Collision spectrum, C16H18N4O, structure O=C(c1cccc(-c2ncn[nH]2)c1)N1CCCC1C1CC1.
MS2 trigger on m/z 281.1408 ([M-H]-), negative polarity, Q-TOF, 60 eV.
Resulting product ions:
Ion m/z: 88.0308, 114.0344, 115.0299, 142.0405, 143.0487, 157.0631, 169.0505, 197.0460, 199.0619, 211.0615, 239.0919
Intensity: 0.03, 0.09, 0.54, 0.09, 1.00, 0.03, 0.02, 0.04, 0.03, 0.03, 0.04
annotation: C7H4-, C8H4N-, -, C8H4N3-, C10H7O-, -, C9H5N4-, C10H5N4O-, C10H7N4O-, C11H7N4O-, C13H11N4O-
